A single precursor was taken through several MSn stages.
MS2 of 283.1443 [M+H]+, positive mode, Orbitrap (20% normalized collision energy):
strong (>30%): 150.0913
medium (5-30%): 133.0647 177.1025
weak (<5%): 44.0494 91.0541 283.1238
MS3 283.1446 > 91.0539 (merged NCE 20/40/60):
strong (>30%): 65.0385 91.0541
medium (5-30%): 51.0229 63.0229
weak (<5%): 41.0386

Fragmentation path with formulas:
C17H19N2O2+ -(C10H12N2O2)-> C7H7+
Formula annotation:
C17H18N2O2
Identify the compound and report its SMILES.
c1ccc(CNC(=O)N2CCOc3ccccc3C2)cc1
